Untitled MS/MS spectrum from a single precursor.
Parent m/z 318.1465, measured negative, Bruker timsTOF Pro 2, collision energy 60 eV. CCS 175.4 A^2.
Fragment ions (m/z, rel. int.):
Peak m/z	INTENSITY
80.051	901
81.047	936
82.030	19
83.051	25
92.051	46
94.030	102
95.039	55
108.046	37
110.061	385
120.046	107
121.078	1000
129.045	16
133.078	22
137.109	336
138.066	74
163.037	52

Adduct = [M-H]-
Formula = C16H21N3O4
Smiles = Cc1cc(C(=O)N(C)Cc2ccc(C(=O)O)o2)nn1C(C)(C)C
